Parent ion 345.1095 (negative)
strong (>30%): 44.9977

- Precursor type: [M+HCOO]-
- Molecular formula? C16H16N2O4
- functional_groups: amide; pyridine; pyrrolidine
- Resolved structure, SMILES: n1cccc(C(=O)N2CCC(Oc3cc(C)oc(=O)c3)C2)c1
- Which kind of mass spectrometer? Orbitrap ID-X
- CE: 15% (normalized)
